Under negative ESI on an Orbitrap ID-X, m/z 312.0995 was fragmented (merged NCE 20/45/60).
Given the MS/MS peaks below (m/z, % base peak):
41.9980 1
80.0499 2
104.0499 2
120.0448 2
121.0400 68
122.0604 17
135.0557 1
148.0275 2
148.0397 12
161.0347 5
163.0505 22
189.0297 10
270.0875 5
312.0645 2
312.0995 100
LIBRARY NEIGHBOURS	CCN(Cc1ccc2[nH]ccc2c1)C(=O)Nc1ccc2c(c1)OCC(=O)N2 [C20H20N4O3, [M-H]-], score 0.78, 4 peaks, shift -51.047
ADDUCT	[M-H]-
NEUTRAL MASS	313.1063
FORMULA	C16H15N3O4
SMILES	Cc1cc(C)c(C(=O)Nc2ccc3c(c2)NC(=O)CO3)c(=O)[nH]1
